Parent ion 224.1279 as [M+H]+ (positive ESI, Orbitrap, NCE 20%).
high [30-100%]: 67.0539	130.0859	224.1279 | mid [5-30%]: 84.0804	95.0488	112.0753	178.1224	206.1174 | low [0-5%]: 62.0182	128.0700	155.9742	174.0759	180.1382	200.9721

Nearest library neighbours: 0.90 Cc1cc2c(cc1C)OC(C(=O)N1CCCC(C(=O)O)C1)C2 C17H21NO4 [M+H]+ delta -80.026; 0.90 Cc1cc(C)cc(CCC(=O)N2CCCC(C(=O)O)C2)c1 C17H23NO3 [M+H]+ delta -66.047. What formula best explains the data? C12H17NO3. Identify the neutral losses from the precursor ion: H2O (water) to 206.1174, CO2 (carbon dioxide) to 180.1382, CH2O2 (formic acid (or H2O + CO)) to 178.1224. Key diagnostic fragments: 84.0804 = tetrahydropyridinium (piperidine type). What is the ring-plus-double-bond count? 5. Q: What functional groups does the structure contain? carboxylic acid, amide, piperidine. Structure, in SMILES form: O=C(O)C1CCCN(C(=O)C2CC=CC2)C1.
